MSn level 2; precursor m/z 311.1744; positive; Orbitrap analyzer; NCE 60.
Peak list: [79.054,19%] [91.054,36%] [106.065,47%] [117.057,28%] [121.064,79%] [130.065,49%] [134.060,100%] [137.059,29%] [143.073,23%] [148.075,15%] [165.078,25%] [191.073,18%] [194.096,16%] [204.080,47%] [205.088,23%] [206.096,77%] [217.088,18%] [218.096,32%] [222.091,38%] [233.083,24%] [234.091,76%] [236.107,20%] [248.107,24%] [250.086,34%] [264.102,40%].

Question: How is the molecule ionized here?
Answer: [M+H]+
Question: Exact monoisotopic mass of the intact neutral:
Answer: 310.1681
Question: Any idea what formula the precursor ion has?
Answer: C19H23N2O2+
Question: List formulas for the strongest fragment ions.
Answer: 234.091 C16H12NO+; 206.096 C15H12N+; 134.060 C8H8NO+; 130.065 C9H8N+; 121.064 C8H9O+
Question: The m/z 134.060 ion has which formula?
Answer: C8H8NO+
Question: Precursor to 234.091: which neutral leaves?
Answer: C3H11NO
Question: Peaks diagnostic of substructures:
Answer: 130.065 = indolylmethyl (quinolinium), 91.054 = benzyl/tropylium
Question: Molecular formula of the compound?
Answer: C19H22N2O2
Question: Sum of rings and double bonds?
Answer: 10
Question: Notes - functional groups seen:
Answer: methoxy; primary amine; benzene ring; indole
Question: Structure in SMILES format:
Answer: CCOc1ccc(C(CN)c2c[nH]c3ccccc23)cc1OC
